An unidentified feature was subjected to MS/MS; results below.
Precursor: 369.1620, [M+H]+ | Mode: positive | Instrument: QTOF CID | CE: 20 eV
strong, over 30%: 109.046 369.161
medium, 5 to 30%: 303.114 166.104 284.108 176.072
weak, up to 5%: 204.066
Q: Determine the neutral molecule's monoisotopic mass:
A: 368.1536
Q: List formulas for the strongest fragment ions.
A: 303.114 C16H16FN2O3+, 284.108 C17H15FNO2+, 204.066 C11H10NO3+, 166.104 C10H13FN+, 109.046 C7H6F+
Q: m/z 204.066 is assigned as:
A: C11H10NO3+
Q: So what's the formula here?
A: C21H21FN2O3
Q: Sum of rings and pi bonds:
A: 12
Q: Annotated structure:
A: c1cc(CN(C(=O)CN2C(=O)C3C4C=CC(C4)C3C2=O)C2CC2)ccc1F
